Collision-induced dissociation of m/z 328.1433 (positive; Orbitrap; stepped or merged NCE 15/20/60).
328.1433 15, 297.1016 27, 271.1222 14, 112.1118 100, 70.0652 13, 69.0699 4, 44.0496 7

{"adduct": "[M+H]+", "formula": "C13H21N5O3S", "smiles": "C1(C)CCN(Cc2nnc(SCC(=O)NC(=O)NC)o2)CC1"}
